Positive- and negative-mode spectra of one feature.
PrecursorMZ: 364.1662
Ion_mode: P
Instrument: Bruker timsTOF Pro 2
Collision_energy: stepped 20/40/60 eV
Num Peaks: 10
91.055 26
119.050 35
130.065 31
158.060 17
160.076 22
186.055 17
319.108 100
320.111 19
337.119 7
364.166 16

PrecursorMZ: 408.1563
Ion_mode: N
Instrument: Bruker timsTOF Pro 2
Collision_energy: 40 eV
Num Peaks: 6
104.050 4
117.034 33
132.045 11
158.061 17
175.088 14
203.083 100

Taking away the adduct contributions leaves 363.1589 from 364.1662 as [M+H]+, 363.1581 from 408.1563 as [M+HCOO]-.
Molecular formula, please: C21H21N3O3
Product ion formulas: from the [M+HCOO]- precursor, 203.083 C11H11N2O2-; 175.088 C10H11N2O-; 158.061 C10H8NO-; 132.045 C8H6NO-; 117.034 C8H5O-
SMILES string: CCNC(=O)c1cccc(CNC(=O)c2oc(-c3ccccc3)nc2C)c1
